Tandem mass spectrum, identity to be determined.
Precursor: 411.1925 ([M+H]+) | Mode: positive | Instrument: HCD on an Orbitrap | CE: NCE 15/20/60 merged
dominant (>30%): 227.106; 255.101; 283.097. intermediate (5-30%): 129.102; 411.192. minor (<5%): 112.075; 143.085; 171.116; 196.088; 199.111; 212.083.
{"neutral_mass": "410.1842", "precursor_ion": "C23H27N2O5+", "fragments": "283.097 C17H15O4+; 255.101 C16H15O3+; 227.106 C15H15O2+; 199.111 C14H15O+; 129.102 C6H13N2O+", "formula": "C23H26N2O5", "smiles": "Cc1oc2c(C)c3oc(=O)c(CC(=O)N4CCC(C(N)=O)CC4)c(C)c3cc2c1C"}
